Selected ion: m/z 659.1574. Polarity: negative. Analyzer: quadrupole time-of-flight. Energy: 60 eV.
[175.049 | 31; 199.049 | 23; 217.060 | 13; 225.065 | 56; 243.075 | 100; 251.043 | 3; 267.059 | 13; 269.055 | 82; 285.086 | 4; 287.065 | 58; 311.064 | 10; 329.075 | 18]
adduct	[2M-H]-
neutral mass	330.0827
formula	C14H13F3N2O4
smiles	CC(=O)Nc1ccc(C(F)(F)F)cc1NC(=O)C1CC1C(=O)O
